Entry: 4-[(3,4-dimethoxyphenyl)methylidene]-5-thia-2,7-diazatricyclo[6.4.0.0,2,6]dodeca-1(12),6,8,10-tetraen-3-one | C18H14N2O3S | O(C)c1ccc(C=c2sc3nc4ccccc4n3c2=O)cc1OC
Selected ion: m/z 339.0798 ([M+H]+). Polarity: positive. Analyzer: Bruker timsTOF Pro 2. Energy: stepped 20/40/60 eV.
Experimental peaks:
339.080 [1000][C18H15N2O3S+] 295.055 [369][C16H11N2O2S+] 150.024 [168] 267.060 [97][C15H11N2OS+] 323.050 [95][C17H11N2O3S+] 149.017 [74] 147.045 [63] 175.039 [55]
